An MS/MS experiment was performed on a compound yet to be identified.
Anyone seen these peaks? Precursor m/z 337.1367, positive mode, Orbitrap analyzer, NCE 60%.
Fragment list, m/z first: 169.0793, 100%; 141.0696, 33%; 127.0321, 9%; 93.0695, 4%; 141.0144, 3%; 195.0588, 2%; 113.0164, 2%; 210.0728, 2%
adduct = [M+H]+
formula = C20H20N2OS
smiles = CC1CCc2nc(NC(=O)Cc3cccc4ccccc34)sc2C1
